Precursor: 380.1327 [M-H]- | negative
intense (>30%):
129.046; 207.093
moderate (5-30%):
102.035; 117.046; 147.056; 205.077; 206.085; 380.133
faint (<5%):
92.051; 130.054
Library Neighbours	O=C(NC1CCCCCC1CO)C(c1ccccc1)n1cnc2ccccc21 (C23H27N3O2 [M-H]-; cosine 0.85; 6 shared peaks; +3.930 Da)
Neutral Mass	381.1401
Candidate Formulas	C16H22F3NO6 (+0.1 ppm), C20H17F2N5O (-0.4 ppm), C14H24F5NO3S (+0.7 ppm), C14H19N7O6 (+0.8 ppm), C9H20ClF4N9O (-4.1 ppm); 49 CHNOPSFCl formulas within 5 ppm
Formula	C20H17F2N5O
Groups	amide; benzene ring; imidazole; pyrazole
Smiles	Cn1ncc(NC(=O)C(c2ccccc2)n2cnc3ccccc32)c1C(F)F
Instrument	Orbitrap ID-X, MSn scans merged into one pseudo-MS2
Collision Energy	stepped or merged NCE 20/30/40/60
